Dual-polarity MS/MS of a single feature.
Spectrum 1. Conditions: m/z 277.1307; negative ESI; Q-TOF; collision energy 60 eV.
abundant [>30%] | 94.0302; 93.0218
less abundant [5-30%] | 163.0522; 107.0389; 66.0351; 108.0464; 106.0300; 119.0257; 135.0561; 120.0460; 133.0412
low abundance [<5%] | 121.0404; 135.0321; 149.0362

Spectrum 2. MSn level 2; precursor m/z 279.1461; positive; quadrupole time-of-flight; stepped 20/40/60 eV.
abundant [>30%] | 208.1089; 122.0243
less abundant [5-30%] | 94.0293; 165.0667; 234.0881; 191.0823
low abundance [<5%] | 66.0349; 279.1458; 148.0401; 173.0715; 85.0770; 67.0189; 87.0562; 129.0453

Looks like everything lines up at 278.1380 from 277.1307 as [M-H]-, 278.1388 from 279.1461 as [M+H]+ neutral.
Write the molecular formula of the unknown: C13H18N4O3. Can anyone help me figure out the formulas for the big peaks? from the [M+H]+ precursor, 234.0881 C11H12N3O3+, 208.1089 C10H14N3O2+, 165.0667 C8H9N2O2+, 122.0243 C6H4NO2+, 94.0293 C5H4NO+. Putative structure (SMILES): CCNC(=O)N1CCN(C(=O)c2cc[nH]c(=O)c2)CC1. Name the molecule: N-ethyl-4-(2-oxo-1,2-dihydropyridine-4-carbonyl)piperazine-1-carboxamide.
